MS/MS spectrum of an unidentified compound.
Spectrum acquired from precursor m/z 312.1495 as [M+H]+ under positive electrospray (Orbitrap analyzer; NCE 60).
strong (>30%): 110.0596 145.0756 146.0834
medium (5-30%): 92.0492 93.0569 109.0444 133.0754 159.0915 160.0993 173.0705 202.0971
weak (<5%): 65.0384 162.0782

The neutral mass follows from [M+H]+ as 312.1495 - 1.0073 = 311.1422 Da.
16 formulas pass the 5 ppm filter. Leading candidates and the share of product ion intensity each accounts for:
C11H15F2N9 +1.2 ppm, 62%
C13H21N5O2S +2.0 ppm, 95%
C8H16F3N9O -2.5 ppm, 92%
C18H18FN3O -3.8 ppm, 100%
Second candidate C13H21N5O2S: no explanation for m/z 109.0444. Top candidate C18H18FN3O: C7H6F+.
Final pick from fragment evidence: C18H18FN3O, at -3.8 ppm, RDBE 11.
Diagnostic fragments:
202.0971 C11H12N3O+, loss of C7H7F
173.0705 C10H9N2O+, loss of C8H10FN
146.0834 C9H10N2+, loss of C9H9FNO
145.0756 C9H9N2+, loss of C9H10FNO
109.0444 C7H6F+, loss of C11H13N3O; fluorobenzyl
Fragments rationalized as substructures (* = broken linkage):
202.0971 *N(C)C(=O)c1c(C)nc2ccc(C)cn12
173.0705 *C(=O)c1c(C)nc2ccc(C)cn12
146.0834 *c1c(C)nc2ccc(C)cn12
145.0756 *c1c(C)nc2ccc(C)cn12
Spectrum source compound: c1(F)ccc(CN(C)C(=O)c2c(C)nc3ccc(C)cn23)cc1, C18H18FN3O.
